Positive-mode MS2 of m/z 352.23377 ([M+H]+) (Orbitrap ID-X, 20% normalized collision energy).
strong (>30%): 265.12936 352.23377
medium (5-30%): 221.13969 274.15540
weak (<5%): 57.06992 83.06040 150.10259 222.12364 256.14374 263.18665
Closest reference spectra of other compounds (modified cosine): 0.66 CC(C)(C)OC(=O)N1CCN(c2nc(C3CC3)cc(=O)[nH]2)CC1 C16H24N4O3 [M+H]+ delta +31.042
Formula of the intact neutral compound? C17H29N5O3
Give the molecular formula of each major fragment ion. 265.12936 C12H17N4O3+; 221.13969 C11H17N4O+
Which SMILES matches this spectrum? COCC(=O)NC1CN(C(=O)N(C)CC(C)C)CC1c1nccn1C
